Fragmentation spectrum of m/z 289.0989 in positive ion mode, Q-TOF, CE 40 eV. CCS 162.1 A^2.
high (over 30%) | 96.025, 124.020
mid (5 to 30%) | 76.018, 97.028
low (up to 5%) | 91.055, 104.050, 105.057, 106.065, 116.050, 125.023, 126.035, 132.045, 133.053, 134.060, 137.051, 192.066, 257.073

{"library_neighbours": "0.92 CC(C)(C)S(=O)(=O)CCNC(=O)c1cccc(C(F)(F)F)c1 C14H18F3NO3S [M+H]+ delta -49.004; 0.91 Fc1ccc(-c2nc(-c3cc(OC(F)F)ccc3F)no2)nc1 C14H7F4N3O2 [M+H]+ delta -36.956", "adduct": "[M+H]+", "formula": "C15H13FN2O3", "fragments": "137.051 C7H6FN2+; 124.020 C6H3FNO+; 96.025 C5H3FN+; 76.018 C5H2N+", "smiles": "COC(=O)c1ccccc1N(C)C(=O)c1cncc(F)c1"}
